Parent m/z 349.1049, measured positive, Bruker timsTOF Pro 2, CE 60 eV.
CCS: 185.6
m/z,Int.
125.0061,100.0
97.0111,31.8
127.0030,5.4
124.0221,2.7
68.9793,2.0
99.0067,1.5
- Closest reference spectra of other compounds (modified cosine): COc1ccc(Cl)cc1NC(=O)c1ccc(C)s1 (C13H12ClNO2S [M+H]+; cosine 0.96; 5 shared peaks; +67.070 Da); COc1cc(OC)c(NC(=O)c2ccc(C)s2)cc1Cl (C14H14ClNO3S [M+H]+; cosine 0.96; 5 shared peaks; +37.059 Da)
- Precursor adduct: [M+H]+
- Formulas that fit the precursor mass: C14H21O8P (+0.6 ppm), C17H12N6O3 (+1.5 ppm), C17H20N2O2S2 (+2.9 ppm), C21H16O5 (-6.2 ppm), C11H25ClN2O4S2 (+9.2 ppm); 108 CHNOPSFCl formulas within 10 ppm
- Which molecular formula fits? C17H20N2O2S2
- Fragmentation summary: 125.0061 C6H5OS+, 97.0111 C5H5S+
- Double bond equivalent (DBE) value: 9
- Annotated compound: N-{1-cyclopropyl-2-[(4-methylthiophen-3-yl)formamido]ethyl}-4-methylthiophene-3-carboxamide
- Proposed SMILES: s1cc(C)c(C(=O)NCC(NC(=O)c2cscc2C)C2CC2)c1
